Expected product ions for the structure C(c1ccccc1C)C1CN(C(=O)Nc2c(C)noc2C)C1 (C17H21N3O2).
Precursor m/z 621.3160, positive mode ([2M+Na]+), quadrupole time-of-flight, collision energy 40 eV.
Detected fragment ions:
m/z (Th) | Abundance | label
---: | ---: | ---:
120.0053 | 0.03 | 
121.0407 | 0.03 | C6H5N2O+
238.1202 | 0.05 | 
253.1311 | 0.12 | 
281.1267 | 0.66 | 
322.1521 | 1.00 | C17H21N3NaO2+
Ion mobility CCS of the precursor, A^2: 258.2
